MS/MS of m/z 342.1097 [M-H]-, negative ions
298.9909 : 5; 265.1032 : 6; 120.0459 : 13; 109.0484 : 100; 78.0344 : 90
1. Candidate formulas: C9H19ClFN7O4 (-0.4 ppm), C17H17N3O5 (+0.5 ppm), C12H26ClN3O2S2 (+4.3 ppm), C14H21N3O5S (-9.4 ppm); 71 CHNOPSFCl formulas within 10 ppm
2. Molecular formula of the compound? C17H17N3O5
3. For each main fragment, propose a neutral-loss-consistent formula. 120.0459 C7H6NO-, 78.0344 C5H4N-
4. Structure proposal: O=C(O)c1cccc(C(=O)NC2CCN(C(=O)c3ccoc3)CC2)n1
5. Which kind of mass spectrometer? Bruker timsTOF Pro 2
6. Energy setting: 60 eV
7. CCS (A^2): 201.9
